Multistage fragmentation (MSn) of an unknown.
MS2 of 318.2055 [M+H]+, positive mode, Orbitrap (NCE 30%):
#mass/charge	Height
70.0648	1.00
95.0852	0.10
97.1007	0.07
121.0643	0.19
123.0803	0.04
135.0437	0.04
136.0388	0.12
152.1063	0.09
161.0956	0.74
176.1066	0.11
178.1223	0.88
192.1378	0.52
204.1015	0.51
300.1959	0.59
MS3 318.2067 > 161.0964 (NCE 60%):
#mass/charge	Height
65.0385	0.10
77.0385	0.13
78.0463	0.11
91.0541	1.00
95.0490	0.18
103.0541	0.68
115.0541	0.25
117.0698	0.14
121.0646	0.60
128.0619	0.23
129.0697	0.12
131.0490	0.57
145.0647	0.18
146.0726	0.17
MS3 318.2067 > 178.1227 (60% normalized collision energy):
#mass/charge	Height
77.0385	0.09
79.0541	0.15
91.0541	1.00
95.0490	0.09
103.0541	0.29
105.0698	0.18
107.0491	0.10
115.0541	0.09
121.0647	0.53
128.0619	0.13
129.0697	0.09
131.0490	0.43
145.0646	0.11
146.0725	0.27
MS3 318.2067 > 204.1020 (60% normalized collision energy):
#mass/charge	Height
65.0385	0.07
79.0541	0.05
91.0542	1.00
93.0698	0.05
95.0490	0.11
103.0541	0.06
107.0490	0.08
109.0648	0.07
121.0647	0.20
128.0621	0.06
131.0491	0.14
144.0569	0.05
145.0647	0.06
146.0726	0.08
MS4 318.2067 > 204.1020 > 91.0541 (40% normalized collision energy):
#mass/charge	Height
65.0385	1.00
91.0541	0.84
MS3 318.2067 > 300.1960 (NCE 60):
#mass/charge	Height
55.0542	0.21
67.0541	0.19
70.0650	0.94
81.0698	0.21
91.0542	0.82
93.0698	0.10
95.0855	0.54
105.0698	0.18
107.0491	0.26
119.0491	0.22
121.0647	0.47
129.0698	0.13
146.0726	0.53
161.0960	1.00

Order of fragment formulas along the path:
C19H28NO3+ -(C8H15NO2)-> C11H13O+
C19H28NO3+ -(C8H12O2)-> C11H16NO+
C19H28NO3+ -(C7H14O)-> C12H14NO2+ -(C5H7NO2)-> C7H7+
C19H28NO3+ -(H2O)-> C19H26NO2+
Q: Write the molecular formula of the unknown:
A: C19H27NO3
Q: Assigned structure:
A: COc1ccccc1C1CCCN1C(=O)CC1(O)CCCCC1
